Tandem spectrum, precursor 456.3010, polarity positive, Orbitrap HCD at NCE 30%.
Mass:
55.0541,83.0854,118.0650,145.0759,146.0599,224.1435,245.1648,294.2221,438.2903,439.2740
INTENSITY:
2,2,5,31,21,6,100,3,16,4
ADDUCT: [M+H]+
NEUTRAL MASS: 455.2937
PRECURSOR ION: C30H38N3O+
FRAGMENTS: 438.2903 C30H36N3+; 245.1648 C15H21N2O+; 224.1435 C16H18N+; 146.0599 C9H8NO+; 145.0759 C9H9N2+
NEUTRAL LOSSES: H2O (water) to 438.2903
FORMULA: C30H37N3O
RDBE: 14
GROUPS: amide; primary amine; benzene ring; pyridine
NAME: (1R,2R)-2-PCCA
SMILES: c1cc(-c2ccc(CCC)cc2)ccc1N(CC(N)C(C)CC)C(=O)C1CC1c1ccccn1
